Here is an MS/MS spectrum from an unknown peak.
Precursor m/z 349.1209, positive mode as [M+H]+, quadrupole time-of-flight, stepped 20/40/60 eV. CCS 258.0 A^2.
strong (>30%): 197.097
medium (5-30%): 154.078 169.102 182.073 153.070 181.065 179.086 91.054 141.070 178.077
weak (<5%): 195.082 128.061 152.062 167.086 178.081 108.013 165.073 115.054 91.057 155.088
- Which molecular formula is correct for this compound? C17H20N2O4S
- Which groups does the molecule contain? amide, sulfonamide, benzene ring
- Proposed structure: Cc1ccccc1Oc1ccccc1CNC(=O)CNS(C)(=O)=O
